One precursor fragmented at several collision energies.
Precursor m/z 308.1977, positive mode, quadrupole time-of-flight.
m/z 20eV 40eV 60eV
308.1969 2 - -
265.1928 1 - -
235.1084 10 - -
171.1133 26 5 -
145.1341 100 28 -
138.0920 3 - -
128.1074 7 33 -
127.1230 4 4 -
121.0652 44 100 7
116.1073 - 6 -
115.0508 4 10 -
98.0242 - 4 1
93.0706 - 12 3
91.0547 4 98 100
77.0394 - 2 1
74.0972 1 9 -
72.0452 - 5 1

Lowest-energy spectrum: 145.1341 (C7H17N2O+) on top. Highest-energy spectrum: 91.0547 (C7H7+) on top.
adduct	[M+H]+
fragments	171.1133 C8H15N2O2+, 145.1341 C7H17N2O+, 128.1074 C7H14NO+, 121.0652 C8H9O+, 93.0706 C7H9+, 91.0547 C7H7+
formula	C16H25N3O3
smiles	CCC(C)NC(=O)CCNC(=O)NCc1ccccc1OC
